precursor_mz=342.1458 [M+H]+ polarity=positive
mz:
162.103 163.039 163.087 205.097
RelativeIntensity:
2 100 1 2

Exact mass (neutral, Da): 341.1376
Write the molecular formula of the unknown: C18H19N3O4
Proposed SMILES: Cc1ccc(C(=O)NCCNC(=O)c2ccc3c(c2)OCCO3)cn1
What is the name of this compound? N-{2-[(2,3-dihydro-1,4-benzodioxin-6-ylcarbonyl)amino]ethyl}-6-methylpyridine-3-carboxamide
Instrument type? Orbitrap ID-X
Energy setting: NCE 30%
